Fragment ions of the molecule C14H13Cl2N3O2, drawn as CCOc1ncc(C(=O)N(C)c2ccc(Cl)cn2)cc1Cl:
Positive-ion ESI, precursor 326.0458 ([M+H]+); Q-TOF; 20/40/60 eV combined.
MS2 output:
326.0462 39.6 <C14H14Cl2N3O2+>
298.0156 2.6 <C12H10Cl2N3O2+>
197.0482 48.7 <C9H10ClN2O+>
184.0169 50.7 <C8H7ClNO2+>
169.0170 49.2 <C7H6ClN2O+>
155.9856 100.0 <C6H3ClNO2+>
153.9931 3.6
127.9902 30.2 <C5H3ClNO+>
111.9953 11.1 <C5H3ClN+>
99.9951 6.9 <C4H3ClN+>
72.9842 15.3
